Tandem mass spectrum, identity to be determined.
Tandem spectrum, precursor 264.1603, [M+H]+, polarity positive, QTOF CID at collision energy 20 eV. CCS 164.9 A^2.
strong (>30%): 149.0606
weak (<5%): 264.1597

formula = C15H21NO3
smiles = OC1CCCCC1NCc1ccc2c(c1)OCCO2
